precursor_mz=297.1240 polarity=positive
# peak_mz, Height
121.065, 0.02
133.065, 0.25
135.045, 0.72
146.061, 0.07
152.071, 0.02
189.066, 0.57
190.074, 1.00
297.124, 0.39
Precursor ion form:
[M+H]+
Formulas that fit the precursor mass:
C17H16N2O3 (+2.1 ppm), C9H17F5N2O3 (+2.7 ppm), C8H21N6O2PS (-5.8 ppm), C12H25ClN2S2 (+6.6 ppm); 34 CHNOPSFCl formulas within 10 ppm
Top-ranked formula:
C17H16N2O3
How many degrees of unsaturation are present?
11
What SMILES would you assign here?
COc1ccc(-c2nnc(COc3cccc(C)c3)o2)cc1
Which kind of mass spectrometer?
Bruker timsTOF Pro 2
Energy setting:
20 eV
CCS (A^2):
256.7
